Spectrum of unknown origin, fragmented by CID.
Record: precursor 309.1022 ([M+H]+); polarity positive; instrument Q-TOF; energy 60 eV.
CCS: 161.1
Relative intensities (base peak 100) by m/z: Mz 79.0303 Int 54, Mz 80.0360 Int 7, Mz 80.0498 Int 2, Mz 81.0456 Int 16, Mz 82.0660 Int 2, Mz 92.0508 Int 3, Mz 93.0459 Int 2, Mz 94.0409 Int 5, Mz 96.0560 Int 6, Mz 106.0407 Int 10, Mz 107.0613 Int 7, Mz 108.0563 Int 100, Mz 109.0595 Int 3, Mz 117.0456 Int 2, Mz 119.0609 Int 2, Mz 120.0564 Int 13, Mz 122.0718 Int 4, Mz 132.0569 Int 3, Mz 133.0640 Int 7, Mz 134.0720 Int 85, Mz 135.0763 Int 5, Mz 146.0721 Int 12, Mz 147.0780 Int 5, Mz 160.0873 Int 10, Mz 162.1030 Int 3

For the [M+H]+ case the neutral comes to 309.1022 - 1.0073 = 308.0949 Da.
Taking C13H16N4O3S from the 56 candidates at 10 ppm (+2.0 ppm error, RDBE 8).
Fragment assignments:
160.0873 C9H10N3+, loss of C4H7NO3S
146.0721 C8H8N3+, loss of C5H9NO3S
134.0720 C7H8N3+, loss of C6H9NO3S
120.0564 C6H6N3+, loss of C7H11NO3S
108.0563 C5H6N3+, loss of C8H11NO3S
81.0456 C4H5N2+, loss of C9H12N2O3S
79.0303 C4H3N2+, loss of C9H14N2O3S
Which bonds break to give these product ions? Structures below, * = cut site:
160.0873 *C1CCN(c2ncccn2)CC1
146.0721 *CCN(CC*)c1ncccn1
81.0456 *c1ncccn1
79.0303 *c1ncccn1
The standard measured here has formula C13H16N4O3S and structure O=S(=O)(NC1CCN(c2ncccn2)CC1)c1ccco1.
